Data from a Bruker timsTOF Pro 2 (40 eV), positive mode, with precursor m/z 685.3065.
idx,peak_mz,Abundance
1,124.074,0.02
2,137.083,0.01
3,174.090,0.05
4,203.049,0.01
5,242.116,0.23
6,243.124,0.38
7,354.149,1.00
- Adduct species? [2M+Na]+
- Mass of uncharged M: 331.1584
- Give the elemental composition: C19H22FNO3
- Can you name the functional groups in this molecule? amide, phenol, benzene ring, aryl fluoride
- Which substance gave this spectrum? 2-(4-fluorophenoxy)-N-[2-(2-hydroxyphenyl)ethyl]-N,2-dimethylpropanamide
- SMILES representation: CN(CCc1ccccc1O)C(=O)C(C)(C)Oc1ccc(F)cc1
